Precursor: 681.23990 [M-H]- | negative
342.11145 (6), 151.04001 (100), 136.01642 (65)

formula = C32H42O16
fragments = 342.11145 C19H18O6-; 151.04001 C8H7O3-
class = Lignan glycosides
np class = Shikimates and Phenylpropanoids / Lignans / Furofuranoid lignans
smiles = COc1cc(C2OCC3C(c4ccc(OC5OC(CO)C(O)C(O)C5O)c(OC)c4)OCC23)ccc1OC1OC(CO)C(O)C(O)C1O
name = Pinoresinol diglucoside
reported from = Eucommia ulmoides, Sedum sarmentosum, Eleutherococcus senticosus
instrument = Orbitrap ID-X
collision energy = 60% (normalized)
